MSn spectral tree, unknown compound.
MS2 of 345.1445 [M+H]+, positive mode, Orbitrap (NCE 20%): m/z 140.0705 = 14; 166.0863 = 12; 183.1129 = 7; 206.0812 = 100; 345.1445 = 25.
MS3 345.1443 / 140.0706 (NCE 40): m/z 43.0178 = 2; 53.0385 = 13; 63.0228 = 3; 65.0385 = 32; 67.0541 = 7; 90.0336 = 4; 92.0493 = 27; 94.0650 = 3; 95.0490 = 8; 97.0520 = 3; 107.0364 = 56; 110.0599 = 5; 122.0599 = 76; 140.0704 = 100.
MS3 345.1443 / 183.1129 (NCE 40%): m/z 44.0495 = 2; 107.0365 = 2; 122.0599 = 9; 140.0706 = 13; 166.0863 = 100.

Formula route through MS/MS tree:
C18H21N2O5+, minus C11H11NO3 gives C7H10NO2+
C18H21N2O5+, minus C9H6O3 gives C9H15N2O2+
Question: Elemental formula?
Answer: C18H20N2O5
Question: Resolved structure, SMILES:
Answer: COc1cc(C)n(CCNC(=O)Cc2ccc3c(c2)OCO3)c(=O)c1
